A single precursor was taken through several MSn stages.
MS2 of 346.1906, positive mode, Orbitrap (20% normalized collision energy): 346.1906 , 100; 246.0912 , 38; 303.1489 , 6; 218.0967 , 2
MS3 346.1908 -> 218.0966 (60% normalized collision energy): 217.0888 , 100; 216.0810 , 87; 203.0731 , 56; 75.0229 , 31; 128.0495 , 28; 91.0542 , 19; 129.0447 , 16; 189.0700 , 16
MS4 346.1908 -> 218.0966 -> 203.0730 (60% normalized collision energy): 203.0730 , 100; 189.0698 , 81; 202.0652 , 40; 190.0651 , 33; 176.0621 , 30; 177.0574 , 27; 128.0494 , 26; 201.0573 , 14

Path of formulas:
C22H24N3O+ -(C6H12N2O)-> C16H12N+ -(CH3)-> C15H9N+
1. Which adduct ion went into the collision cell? [M+H]+
2. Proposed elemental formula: C22H23N3O
3. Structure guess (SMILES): Cc1cccc(-c2cc(C(=O)N3CCN(C)CC3)c3ccccc3n2)c1
